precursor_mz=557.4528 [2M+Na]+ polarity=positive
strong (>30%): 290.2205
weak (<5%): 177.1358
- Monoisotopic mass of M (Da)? 267.2311
- Give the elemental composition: C15H29N3O
- Which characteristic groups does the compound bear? tertiary amine, urea, piperidine
- Resolved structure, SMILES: C=C(C)CN1CCC(NC(=O)NCC(C)(C)C)CC1
- What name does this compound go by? 3-(2,2-dimethylpropyl)-1-[1-(2-methylprop-2-en-1-yl)piperidin-4-yl]urea
- Instrument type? Bruker timsTOF Pro 2
- Energy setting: stepped 20/40/60 eV
- CCS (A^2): 251.0
